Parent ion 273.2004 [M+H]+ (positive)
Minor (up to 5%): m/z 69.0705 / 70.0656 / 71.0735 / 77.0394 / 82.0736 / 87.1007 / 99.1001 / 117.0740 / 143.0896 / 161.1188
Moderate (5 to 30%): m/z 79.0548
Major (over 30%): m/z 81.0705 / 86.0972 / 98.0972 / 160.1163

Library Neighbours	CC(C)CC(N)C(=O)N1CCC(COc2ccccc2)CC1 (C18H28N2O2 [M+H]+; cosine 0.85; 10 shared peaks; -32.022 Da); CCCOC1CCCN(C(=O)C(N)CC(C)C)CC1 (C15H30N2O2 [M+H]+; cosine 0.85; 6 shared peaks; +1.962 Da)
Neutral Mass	272.1922
Formula	C14H28N2OS
Fragments	98.0972 C6H12N+; 86.0972 C5H12N+; 81.0705 C6H9+
Groups	amide, primary amine, thioether
Smiles	CCSC1CCCCN(C(=O)C(N)C(C)(C)C)C1
Instrument	Bruker timsTOF Pro 2
Collision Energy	40 eV
Ccs	164.9
